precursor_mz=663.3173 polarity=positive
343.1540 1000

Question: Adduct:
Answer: [2M+Na]+
Question: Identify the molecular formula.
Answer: C19H20N4O
Question: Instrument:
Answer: Bruker timsTOF Pro 2
Question: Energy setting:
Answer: 20 eV
Question: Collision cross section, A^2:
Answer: 255.6
